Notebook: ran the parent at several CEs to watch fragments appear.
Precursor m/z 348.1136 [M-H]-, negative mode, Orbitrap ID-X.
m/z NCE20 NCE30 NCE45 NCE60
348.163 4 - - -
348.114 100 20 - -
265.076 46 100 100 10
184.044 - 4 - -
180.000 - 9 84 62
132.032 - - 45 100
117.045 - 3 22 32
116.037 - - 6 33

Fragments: 265.076 C11H13N4O2S-; 180.000 C7H4N2O2S-; 117.045 C7H5N2-; 116.037 C7H4N2-
Formula: C15H19N5O3S
Smiles: C=CCNC(=O)N1CCN(S(=O)(=O)c2c[nH]c3ncccc23)CC1
